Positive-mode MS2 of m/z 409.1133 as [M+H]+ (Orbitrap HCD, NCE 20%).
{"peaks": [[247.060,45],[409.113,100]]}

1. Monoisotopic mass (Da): 408.1056
2. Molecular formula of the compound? C19H20O10
3. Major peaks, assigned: 247.060 C13H11O5+
4. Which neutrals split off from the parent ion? C6H10O5 (an anhydrohexose) to 247.060
5. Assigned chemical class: Benzopyrans / 1-benzopyrans
6. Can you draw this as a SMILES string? C1(O)C(OCc2cc(=O)c3c(OC)c4ccoc4cc3o2)OC(CO)C(O)C1O
7. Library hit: Khelloside
